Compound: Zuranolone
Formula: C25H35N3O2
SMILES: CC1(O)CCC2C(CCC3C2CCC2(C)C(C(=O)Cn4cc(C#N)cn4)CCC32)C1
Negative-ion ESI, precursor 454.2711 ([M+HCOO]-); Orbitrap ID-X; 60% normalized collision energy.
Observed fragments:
{408.264; 100 "C25H34N3O2-" / 381.253; 14 "C24H33N2O2-" / 380.258; 4 / 342.242; 8 / 133.028; 4 "C6H3N3O-" / 106.040; 82 "C5H4N3-" / 106.017; 14 "C5H2N2O-" / 105.033; 3 "C5H3N3-" / 92.025; 10 "C4H2N3-" / 78.022; 5 "C4H2N2-" / 65.014; 27 "C3HN2-" / 44.998; 3}
